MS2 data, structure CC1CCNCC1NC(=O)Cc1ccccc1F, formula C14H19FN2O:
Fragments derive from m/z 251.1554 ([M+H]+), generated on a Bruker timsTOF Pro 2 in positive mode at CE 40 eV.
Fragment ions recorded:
69.0700 3 (C5H9+), 81.0703 2 (C6H9+), 83.0295 3, 83.0737 3 (C5H9N+), 98.0969 100 (C6H12N+), 109.0452 84 (C7H6F+), 154.0671 3 (C8H9FNO+), 234.1297 13 (C14H17FNO+)
